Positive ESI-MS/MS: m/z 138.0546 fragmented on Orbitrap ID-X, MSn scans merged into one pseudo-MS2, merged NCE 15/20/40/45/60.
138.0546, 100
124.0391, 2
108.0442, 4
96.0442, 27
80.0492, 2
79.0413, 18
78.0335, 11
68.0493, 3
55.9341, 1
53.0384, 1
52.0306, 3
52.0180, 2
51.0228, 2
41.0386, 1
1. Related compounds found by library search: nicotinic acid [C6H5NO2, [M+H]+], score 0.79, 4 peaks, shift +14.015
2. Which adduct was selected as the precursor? [M+H]+
3. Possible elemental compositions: C7H7NO2 (-2.6 ppm)
4. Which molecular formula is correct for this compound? C7H7NO2
5. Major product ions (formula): 108.0442 C6H6NO+, 96.0442 C5H6NO+, 79.0413 C5H5N+, 78.0335 C5H4N+
6. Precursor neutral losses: CH2O (formaldehyde) to 108.0442
7. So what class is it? Organoheterocyclic compounds > Pyridines and derivatives > Pyridinecarboxylic acids and derivatives
8. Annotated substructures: ester; methoxy; pyridine
9. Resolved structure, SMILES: COC(=O)c1cccnc1
10. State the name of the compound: Methyl nicotinate
11. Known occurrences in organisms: Annona muricata
